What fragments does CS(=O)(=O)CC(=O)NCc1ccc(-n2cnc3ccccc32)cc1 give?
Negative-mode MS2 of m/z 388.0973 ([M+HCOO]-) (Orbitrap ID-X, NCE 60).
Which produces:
#mz,Height,Annotation
63.962,57,O2S-
77.978,75,CH2O2S-
78.985,36,CH3O2S-
79.957,83,O3S-
93.001,1000,C2H5O2S-
